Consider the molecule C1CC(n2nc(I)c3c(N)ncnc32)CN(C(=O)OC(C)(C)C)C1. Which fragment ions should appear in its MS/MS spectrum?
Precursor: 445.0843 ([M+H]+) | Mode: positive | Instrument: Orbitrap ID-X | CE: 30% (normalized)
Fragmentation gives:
+++ above 30% of base peak: [389.0216 [C11H14IN6O2+] / 345.0314 [C10H14IN6+] / 261.9584 [C5H5IN5+] / 84.0805 [C5H10N+]]
++ 5-30%: [128.0704 [C6H10NO2+] / 445.0836 [C15H22IN6O2+] / 274.0519]
